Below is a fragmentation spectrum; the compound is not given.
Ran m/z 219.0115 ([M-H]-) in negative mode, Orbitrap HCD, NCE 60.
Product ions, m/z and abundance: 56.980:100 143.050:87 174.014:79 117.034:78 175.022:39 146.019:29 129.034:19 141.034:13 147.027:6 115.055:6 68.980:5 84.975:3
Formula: C11H8O3S
Smiles: O=C(O)c1ccc(-c2ccc(O)cc2)s1
